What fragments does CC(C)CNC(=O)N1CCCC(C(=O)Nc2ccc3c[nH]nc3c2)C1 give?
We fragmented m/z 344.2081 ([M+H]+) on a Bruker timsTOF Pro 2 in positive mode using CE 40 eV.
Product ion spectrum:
{"mass": [84.0816, 112.0763, 134.0720, 172.0514, 146.0718, 227.1299, 160.0510, 132.0565, 186.0668, 228.1135, 211.1445, 183.1494, 187.0640, 110.0605, 94.0656, 271.1202],
 "relInt": [100, 48, 38, 20, 16, 13, 11, 11, 9, 7, 6, 6, 4, 4, 3, 3]}
Ion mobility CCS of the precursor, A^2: 190.9
